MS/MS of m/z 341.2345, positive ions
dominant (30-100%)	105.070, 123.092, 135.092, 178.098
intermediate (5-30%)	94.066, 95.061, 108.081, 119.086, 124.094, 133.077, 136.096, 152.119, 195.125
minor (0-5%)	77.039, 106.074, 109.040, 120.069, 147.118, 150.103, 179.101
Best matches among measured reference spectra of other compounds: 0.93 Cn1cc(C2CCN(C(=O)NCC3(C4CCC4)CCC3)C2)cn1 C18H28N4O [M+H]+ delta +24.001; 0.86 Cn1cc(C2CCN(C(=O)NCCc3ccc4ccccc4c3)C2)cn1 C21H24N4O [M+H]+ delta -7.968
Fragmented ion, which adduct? [M+H]+
Neutral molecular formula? C20H28N4O
Compound: 3-(1-methyl-1H-pyrazol-4-yl)-N-[2-methyl-2-(4-methylphenyl)propyl]pyrrolidine-1-carboxamide
Compound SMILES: Cc1ccc(C(C)(C)CNC(=O)N2CCC(c3cnn(C)c3)C2)cc1
MS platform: Bruker timsTOF Pro 2
CE: 40 eV
CCS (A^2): 185.1
